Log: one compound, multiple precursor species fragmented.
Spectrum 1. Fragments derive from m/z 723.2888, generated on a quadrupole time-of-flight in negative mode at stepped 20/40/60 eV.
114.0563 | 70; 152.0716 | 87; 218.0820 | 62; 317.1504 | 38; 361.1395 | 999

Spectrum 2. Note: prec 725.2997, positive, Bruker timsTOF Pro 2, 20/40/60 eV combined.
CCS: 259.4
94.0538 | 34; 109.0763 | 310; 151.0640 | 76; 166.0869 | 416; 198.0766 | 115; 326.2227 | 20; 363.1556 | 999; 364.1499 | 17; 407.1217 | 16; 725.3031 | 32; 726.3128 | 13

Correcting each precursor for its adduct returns 362.1480 from 723.2888 as [2M-H]-, 362.1462 from 725.2997 as [2M+H]+.
formula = C18H22N2O6
fragments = from the [2M-H]- precursor, 361.1395 C18H21N2O6-, 317.1504 C17H21N2O4-, 218.0820 C12H12NO3-, 152.0716 C8H10NO2-, 114.0563 C5H8NO2-
smiles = COc1ccc(N2CC(C(=O)N3CCCC3C(=O)O)CC2=O)c(OC)c1
